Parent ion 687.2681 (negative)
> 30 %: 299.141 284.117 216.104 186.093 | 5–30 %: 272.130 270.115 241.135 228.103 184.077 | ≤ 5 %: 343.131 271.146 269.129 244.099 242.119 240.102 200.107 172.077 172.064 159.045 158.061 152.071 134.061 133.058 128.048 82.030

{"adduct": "[2M-H]-", "neutral_mass": "344.1372", "formula": "C18H20N2O5", "smiles": "Cc1cc(C2(NC(=O)c3cccc(CC(=O)O)c3)CCOCC2)on1", "instrument": "Bruker timsTOF Pro 2", "collision_energy": "60 eV", "ccs": "249.4"}
